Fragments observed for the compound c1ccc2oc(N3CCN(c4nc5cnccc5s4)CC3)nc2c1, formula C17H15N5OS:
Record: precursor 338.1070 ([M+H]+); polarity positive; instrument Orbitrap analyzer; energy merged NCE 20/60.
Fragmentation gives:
- abundant [above 30% of base peak]: 178.0434 [C8H8N3S+] / 338.1067 [C17H16N5OS+]
- less abundant [5-30%]: 151.0324 / 187.0867 [C11H11N2O+]
- low abundance [below 5%]: 125.0168 / 137.0168 [C6H5N2S+] / 151.0198 [C6H5N3S+] / 161.0710 [C9H9N2O+] / 269.0496
